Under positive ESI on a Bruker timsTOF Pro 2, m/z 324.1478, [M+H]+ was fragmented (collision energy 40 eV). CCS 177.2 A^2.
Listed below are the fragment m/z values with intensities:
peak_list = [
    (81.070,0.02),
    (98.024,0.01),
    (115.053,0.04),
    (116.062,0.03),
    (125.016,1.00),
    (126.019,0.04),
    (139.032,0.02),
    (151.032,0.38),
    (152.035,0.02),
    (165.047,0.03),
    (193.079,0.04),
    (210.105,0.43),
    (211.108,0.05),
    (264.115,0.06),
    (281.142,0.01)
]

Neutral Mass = 323.1401
Precursor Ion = C16H23ClN3O2+
Fragments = 210.105 C12H17ClN+; 151.032 C9H8Cl+; 125.016 C7H6Cl+
Diagnostic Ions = 125.016 = chlorobenzyl
Formula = C16H22ClN3O2
Rdbe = 7
Groups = amide; urea; benzene ring; aryl chloride
Smiles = NC(=O)NCCC(=O)N1CCCCCC1c1ccc(Cl)cc1
